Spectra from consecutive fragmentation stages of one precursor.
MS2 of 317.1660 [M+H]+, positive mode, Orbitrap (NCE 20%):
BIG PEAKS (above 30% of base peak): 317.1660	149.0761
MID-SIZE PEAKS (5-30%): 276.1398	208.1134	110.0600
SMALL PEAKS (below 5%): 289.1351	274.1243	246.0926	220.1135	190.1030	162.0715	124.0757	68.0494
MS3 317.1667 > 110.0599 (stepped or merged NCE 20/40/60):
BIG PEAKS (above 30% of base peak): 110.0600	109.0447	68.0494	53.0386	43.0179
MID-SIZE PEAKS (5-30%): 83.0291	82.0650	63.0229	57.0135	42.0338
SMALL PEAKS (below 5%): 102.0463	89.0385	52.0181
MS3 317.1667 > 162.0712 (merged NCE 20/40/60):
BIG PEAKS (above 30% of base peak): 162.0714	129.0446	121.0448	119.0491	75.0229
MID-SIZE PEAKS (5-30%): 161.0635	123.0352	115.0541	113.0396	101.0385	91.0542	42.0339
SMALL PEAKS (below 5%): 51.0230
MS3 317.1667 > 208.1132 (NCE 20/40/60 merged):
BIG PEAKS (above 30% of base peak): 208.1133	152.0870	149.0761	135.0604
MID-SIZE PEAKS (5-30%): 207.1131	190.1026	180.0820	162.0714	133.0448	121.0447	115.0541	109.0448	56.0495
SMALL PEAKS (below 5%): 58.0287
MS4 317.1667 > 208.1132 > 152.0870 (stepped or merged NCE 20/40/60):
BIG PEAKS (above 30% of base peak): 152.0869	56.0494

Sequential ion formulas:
C18H22FN2O2+ -(C12H14FNO)-> C6H8NO+
C18H22FN2O2+ -(C8H13NO2)-> C10H9FN+
C18H22FN2O2+ -(C6H7NO)-> C12H15FNO+ -(C3H4O)-> C9H11FN+
Question: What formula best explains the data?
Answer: C18H21FN2O2
Question: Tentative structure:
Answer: c1cc(F)cc(C2(C(=O)N(C)Cc3c(C)noc3C)CCC2)c1
